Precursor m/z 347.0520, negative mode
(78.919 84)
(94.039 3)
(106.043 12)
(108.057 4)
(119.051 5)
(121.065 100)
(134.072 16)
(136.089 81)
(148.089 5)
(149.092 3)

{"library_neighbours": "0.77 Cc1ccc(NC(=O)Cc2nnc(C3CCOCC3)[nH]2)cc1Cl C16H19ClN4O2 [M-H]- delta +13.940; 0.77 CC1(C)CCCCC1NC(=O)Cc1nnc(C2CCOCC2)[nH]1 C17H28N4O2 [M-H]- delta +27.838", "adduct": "[M-H]-", "neutral_mass": "348.0586", "formula": "C15H17BrN4O", "precursor_ion": "C15H16BrN4O-", "smiles": "Cc1nc(C2CCN(C(=O)c3ccc(Br)cc3)CC2)n[nH]1", "instrument": "Bruker timsTOF Pro 2", "collision_energy": "60 eV", "ccs": "182.0"}
